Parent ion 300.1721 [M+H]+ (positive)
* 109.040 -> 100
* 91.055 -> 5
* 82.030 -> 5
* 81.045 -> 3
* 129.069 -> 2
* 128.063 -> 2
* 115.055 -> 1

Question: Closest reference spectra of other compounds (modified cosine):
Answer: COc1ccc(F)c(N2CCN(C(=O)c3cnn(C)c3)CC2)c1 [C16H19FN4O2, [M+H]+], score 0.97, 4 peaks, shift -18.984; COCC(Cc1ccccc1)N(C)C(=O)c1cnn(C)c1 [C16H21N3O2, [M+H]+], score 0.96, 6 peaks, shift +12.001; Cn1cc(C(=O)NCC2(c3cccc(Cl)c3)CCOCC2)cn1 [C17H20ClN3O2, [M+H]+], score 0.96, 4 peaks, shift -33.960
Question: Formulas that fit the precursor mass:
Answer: C15H26NO3P (-0.7 ppm), C16H26ClNO2 (-1.3 ppm), C17H21N3O2 (+4.8 ppm); 22 CHNOPSFCl formulas within 10 ppm
Question: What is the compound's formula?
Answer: C17H21N3O2
Question: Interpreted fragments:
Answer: 109.040 C5H5N2O+, 91.055 C7H7+, 81.045 C4H5N2+
Question: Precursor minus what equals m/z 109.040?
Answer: C12H17NO
Question: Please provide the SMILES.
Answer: Cn1cc(C(=O)NCC2(c3ccccc3)CCOCC2)cn1
Question: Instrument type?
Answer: Bruker timsTOF Pro 2
Question: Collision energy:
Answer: 60 eV
